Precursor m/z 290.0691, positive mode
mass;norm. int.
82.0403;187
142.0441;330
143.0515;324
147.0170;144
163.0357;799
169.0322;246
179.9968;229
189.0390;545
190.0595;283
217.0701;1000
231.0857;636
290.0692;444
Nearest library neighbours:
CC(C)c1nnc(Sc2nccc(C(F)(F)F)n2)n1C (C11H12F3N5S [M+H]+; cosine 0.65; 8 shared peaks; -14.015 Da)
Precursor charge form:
[M+H]+
exact_mass_neutral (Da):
289.0609
Assigned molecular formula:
C10H10F3N5S
Can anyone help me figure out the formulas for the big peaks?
179.9968 C5H3F3N2S+, 143.0515 C5H9N3S+, 142.0441 C5H8N3S+
Enter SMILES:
FC(F)(F)c1ccnc(Sc2nnc(CC)n2C)n1
MS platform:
Bruker timsTOF Pro 2
Energy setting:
40 eV
CCS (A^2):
154.8
